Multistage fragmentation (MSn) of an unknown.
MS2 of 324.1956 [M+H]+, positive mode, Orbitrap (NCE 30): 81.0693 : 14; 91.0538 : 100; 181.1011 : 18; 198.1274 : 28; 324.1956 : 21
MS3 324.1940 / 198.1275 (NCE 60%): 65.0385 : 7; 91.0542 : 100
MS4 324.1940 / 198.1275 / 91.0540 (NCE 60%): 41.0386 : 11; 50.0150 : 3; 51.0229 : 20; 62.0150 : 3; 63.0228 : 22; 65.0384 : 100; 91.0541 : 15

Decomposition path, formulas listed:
C21H26NO2+, minus C7H10O2 gives C14H16N+, minus C7H9N gives C7H7+
FORMULA	C21H25NO2
SMILES	O=C(O)C1CCC(N(Cc2ccccc2)Cc2ccccc2)CC1
